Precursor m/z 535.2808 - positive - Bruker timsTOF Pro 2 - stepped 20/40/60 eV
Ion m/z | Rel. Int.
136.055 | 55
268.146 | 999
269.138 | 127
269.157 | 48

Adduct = [2M+H]+
Formula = C16H17N3O
Fragments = 268.146 C16H18N3O+
